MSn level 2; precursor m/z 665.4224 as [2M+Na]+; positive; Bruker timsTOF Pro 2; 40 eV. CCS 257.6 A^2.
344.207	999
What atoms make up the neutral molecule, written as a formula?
C16H27N5O2
